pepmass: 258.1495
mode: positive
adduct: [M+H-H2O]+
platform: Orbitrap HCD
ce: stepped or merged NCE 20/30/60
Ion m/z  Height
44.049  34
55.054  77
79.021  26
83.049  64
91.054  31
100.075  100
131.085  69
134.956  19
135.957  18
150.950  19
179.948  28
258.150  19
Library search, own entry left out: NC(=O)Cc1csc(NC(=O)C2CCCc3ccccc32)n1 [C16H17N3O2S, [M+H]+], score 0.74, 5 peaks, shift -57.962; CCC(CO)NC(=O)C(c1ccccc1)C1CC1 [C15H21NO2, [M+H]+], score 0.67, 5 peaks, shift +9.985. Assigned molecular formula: C16H21NO3. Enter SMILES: CC(NC(=O)C1CCc2ccccc2C1)C(C)C(=O)O.
